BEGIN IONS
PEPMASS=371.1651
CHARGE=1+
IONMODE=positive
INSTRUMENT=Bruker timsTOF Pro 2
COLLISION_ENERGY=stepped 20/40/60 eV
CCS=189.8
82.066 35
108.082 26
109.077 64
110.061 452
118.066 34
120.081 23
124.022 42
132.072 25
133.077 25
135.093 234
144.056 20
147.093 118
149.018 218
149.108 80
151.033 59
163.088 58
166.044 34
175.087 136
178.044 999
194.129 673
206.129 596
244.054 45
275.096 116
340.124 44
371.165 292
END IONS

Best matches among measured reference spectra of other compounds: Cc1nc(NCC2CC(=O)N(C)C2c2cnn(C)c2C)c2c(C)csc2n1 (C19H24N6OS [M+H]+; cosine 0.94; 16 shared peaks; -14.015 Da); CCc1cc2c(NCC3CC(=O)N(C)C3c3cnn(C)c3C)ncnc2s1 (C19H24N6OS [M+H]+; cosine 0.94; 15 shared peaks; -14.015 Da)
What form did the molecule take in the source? [M+H]+
Q: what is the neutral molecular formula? C18H22N6OS
Fragment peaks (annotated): 206.129 C11H16N3O+; 194.129 C10H16N3O+; 178.044 C8H8N3S+; 175.087 C10H11N2O+; 149.018 C7H5N2S+; 147.093 C9H11N2+; 135.093 C8H11N2+; 110.061 C6H8NO+
Suggested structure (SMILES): Cc1cc2c(NCC3CC(=O)N(C)C3c3cnn(C)c3C)ncnc2s1
